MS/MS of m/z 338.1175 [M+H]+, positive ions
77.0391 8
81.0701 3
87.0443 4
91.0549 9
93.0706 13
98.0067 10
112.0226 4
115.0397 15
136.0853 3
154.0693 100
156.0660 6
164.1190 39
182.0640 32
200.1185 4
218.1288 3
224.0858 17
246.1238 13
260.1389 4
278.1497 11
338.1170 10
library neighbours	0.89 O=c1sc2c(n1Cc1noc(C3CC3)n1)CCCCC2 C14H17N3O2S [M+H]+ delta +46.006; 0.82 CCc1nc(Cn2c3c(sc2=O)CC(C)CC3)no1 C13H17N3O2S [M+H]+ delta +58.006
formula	C15H19N3O4S
precursor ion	C15H20N3O4S+
groups	ester; methoxy; thiazole
smiles	COC(=O)CCc1nc(Cn2c3c(sc2=O)CCCCC3)no1
instrument	Bruker timsTOF Pro 2
collision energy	20/40/60 eV combined
ccs	174.4
